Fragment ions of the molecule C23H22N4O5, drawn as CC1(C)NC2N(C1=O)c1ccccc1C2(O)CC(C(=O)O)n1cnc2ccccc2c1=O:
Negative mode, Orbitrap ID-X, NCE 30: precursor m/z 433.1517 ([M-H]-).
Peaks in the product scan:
145.0403 [1.000] "C8H5N2O-", 152.9954 [0.034], 199.1234 [0.046] "C13H15N2-", 243.1127 [0.434] "C14H15N2O2-", 389.1605 [0.039] "C22H21N4O3-"
